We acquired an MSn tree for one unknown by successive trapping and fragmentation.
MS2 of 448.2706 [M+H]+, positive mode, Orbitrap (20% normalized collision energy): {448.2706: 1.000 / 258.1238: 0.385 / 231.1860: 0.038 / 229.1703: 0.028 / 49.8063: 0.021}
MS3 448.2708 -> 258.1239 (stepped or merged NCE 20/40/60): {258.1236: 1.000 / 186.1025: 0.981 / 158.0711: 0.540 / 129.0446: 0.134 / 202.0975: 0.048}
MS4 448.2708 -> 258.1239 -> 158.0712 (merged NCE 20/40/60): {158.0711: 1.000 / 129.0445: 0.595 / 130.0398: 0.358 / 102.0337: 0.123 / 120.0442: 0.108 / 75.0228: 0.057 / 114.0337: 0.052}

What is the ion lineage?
C26H34N5O2+ -(C12H18N2)-> C14H16N3O2+ -(C5H8O2)-> C9H8N3+
What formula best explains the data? C26H33N5O2. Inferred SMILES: C(C)OC(=O)c1nc(NCCCN2CCN(c3cc(C)ccc3C)CC2)c2ccccc2n1.
